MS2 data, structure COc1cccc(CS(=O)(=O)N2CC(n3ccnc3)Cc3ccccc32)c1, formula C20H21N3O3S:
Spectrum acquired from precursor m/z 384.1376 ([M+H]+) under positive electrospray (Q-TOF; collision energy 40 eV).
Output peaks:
121.065 999
169.076 826
130.066 560
131.073 434
91.055 96
184.087 66
199.111 44
69.046 41
252.139 33
CCS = 186.0
